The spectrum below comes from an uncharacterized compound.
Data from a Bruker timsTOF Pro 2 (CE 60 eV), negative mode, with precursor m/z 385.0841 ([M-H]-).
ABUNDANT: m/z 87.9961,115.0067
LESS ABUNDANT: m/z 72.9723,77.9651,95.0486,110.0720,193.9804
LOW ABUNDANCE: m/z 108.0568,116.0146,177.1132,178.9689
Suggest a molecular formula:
C14H19ClN6O3S
Proposed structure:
Cc1cc(N2CCCC(NS(=O)(=O)c3c(Cl)cnn3C)C2=O)n(C)n1
Compound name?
4-chloro-N-[1-(1,3-dimethyl-1H-pyrazol-5-yl)-2-oxopiperidin-3-yl]-1-methyl-1H-pyrazole-5-sulfonamide
